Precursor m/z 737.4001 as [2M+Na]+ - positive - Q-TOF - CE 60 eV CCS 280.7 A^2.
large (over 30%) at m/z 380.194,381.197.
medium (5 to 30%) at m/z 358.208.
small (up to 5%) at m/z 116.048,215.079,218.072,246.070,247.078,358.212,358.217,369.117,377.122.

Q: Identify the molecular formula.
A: C20H27N3O3
Q: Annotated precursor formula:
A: C40H54N6NaO6+
Q: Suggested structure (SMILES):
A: COc1ccc(-n2nc(C(=O)N3CCOC(C(C)(C)C)C3)cc2C)cc1
